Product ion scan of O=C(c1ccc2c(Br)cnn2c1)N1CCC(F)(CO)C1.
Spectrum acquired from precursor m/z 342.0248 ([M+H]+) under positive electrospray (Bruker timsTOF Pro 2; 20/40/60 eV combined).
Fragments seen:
116.038|0.062 145.040|0.036 166.950|0.026 167.945|0.174 194.956|0.658 222.951|1.000 322.019|0.097 342.025|0.645
CCS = 171.1
